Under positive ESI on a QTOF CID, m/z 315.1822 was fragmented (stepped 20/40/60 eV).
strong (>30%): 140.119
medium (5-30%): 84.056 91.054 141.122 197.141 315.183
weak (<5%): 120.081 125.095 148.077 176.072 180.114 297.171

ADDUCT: [M+H]+
NEUTRAL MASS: 314.1743
PRECURSOR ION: C17H23N4O2+
FRAGMENTS: 297.171 C17H21N4O+; 197.141 C9H17N4O+; 140.119 C7H14N3+; 91.054 C7H7+; 84.056 C3H6N3+
NEUTRAL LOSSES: H2O (water) to 297.171
DIAGNOSTIC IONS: 91.054 = benzyl/tropylium
FORMULA: C17H22N4O2
RDBE: 9
GROUPS: amide, benzene ring, pyrazole
SMILES: CC(C)(C)c1cc(NC(=O)CNC(=O)Cc2ccccc2)[nH]n1
